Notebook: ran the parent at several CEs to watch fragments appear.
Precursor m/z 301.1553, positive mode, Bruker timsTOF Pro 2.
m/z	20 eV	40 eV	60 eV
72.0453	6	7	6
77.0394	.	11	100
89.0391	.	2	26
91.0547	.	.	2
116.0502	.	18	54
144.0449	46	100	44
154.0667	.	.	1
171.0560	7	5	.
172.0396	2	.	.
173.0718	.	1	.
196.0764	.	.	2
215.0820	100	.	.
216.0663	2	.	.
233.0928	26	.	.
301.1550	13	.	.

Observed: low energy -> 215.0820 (C12H11N2O2+) base peak; high energy -> 77.0394 (C6H5+) base peak.
adduct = [M+H]+
formula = C17H20N2O3
smiles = CCC1(C)COCCN1C(=O)c1cc(-c2ccccc2)no1
